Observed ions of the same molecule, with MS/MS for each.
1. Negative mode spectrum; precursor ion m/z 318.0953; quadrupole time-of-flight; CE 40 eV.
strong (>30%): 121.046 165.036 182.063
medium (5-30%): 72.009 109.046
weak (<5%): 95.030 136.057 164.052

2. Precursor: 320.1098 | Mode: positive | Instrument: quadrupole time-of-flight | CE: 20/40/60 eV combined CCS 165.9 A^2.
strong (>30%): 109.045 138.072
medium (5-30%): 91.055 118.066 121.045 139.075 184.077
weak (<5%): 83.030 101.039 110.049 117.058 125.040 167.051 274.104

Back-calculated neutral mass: 319.1026 from 318.0953 as [M-H]-; 319.1025 from 320.1098 as [M+H]+.
Formula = C17H15F2NO3
Fragments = from the [M+H]+ precursor, 274.104 C16H14F2NO+, 121.045 C8H6F+, 109.045 C7H6F+, 101.039 C8H5+, 91.055 C7H7+
Smiles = O=C(Cc1cccc(F)c1)NC(Cc1ccc(F)cc1)C(=O)O
